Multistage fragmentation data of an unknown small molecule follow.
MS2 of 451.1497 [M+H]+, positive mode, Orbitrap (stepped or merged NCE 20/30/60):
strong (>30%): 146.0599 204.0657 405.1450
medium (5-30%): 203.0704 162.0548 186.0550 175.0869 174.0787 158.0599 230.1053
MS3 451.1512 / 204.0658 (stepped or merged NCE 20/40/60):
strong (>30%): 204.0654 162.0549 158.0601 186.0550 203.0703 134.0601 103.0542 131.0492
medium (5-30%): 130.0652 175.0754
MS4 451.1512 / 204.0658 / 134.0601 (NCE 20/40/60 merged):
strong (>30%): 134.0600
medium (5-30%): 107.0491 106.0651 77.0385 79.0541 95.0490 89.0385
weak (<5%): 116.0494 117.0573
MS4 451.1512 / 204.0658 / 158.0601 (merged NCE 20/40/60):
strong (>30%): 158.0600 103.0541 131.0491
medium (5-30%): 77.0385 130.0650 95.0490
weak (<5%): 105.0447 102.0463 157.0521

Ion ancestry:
C24H23N2O7+, minus C13H13NO4 gives C11H10NO3+, minus C3H2O2 gives C8H8NO+
C24H23N2O7+, minus C13H13NO4 gives C11H10NO3+, minus CH2O2 gives C10H8NO+
What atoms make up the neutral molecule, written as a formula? C24H22N2O7. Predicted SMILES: Cc1cc(=O)oc2cc(OC(C)C(=O)NC(Cc3c[nH]c4ccc(O)cc34)C(=O)O)ccc12. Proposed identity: 5-hydroxy-N-{2-[(4-methyl-2-oxo-2H-chromen-7-yl)oxy]propanoyl}tryptophan.
